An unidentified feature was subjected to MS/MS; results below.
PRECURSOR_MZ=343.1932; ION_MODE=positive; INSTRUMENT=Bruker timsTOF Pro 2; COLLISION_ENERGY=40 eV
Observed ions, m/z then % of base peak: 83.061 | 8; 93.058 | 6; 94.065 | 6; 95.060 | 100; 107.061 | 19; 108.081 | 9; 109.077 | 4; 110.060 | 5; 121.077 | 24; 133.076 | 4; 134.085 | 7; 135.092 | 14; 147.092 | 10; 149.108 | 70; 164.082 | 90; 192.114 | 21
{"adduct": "[M+H]+", "neutral_mass": "342.1856", "precursor_ion": "C19H24FN4O+", "fragments": "192.114 C10H14N3O+; 164.082 C8H10N3O+; 121.077 C7H9N2+; 107.061 C6H7N2+; 95.060 C5H7N2+", "formula": "C19H23FN4O", "rdbe": "10", "groups": "urea, benzene ring, piperidine, pyrazole, aryl fluoride", "smiles": "Cc1n[nH]cc1C1CCN(C(=O)NC2CC2c2cccc(F)c2)CC1"}
